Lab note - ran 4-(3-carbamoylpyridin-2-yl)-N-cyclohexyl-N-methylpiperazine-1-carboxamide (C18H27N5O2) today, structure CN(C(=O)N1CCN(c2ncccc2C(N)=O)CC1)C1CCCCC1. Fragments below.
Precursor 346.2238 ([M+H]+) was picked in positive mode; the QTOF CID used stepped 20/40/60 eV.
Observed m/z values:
140.107:100 83.086:96 346.224:72 189.114:35 233.104:34 190.100:28 147.056:20 207.124:15 173.072:15 216.077:13 146.072:8 329.198:7 135.056:7 190.062:6 264.146:5 188.083:5
